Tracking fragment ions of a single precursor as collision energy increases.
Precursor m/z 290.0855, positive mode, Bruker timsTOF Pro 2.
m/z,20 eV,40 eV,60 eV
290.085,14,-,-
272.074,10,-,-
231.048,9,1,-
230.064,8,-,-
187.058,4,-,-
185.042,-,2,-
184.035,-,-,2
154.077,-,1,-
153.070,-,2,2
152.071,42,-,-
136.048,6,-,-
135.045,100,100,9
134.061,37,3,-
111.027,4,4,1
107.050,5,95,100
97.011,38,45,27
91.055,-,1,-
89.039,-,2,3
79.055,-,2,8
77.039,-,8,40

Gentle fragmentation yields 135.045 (C8H7O2+) as the main ion, while stronger fragmentation makes 107.050 (C7H7O+) the main ion.
1. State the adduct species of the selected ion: [M+H]+
2. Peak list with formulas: 272.074 C15H14NO2S+; 152.071 C8H10NO2+; 135.045 C8H7O2+; 134.061 C8H8NO+; 107.050 C7H7O+; 97.011 C5H5S+; 77.039 C6H5+
3. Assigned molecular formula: C15H15NO3S
4. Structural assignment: O=C(CCc1cccs1)NCc1ccc(C(=O)O)cc1
